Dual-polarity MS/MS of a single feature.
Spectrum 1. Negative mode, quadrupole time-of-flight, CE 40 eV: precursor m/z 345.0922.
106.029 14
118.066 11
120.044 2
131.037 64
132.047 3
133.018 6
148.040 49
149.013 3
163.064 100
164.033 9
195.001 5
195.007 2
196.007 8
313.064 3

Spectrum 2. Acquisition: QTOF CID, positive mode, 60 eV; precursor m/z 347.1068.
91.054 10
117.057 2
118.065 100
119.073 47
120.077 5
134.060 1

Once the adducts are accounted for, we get 346.0995 from 345.0922 as [M-H]-, 346.0995 from 347.1068 as [M+H]+.
- Provide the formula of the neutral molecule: C17H18N2O4S
- Which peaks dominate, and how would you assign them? from the [M-H]- precursor, 196.007 C8H6NO3S-, 163.064 C9H9NO2-, 148.040 C8H6NO2-, 131.037 C8H5NO-, 118.066 C8H8N-
- Connectivity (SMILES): COc1cc(S(=O)(=O)N2CCc3ccccc32)ccc1NC(C)=O
